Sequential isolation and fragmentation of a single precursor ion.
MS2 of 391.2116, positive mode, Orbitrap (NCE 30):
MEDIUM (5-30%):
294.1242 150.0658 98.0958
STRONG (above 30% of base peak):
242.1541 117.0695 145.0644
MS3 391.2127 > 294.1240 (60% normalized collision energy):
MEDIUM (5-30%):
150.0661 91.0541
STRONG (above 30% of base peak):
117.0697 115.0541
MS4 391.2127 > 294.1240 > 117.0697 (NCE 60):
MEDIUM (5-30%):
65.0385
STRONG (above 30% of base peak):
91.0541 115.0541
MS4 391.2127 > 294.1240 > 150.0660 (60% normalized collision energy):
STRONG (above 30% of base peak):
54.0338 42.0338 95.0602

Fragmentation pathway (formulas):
C23H27N4O2+ -(C6H11N)-> C17H16N3O2+ -(C8H7N3O2)-> C9H9+
C23H27N4O2+ -(C6H11N)-> C17H16N3O2+ -(C10H8O)-> C7H8N3O+
Ionization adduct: [M+H]+
What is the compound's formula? C23H26N4O2
Canonical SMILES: Cc1cn2nc(OCC3CCN(C(=O)C4(c5ccccc5)CC4)CC3)ccc2n1
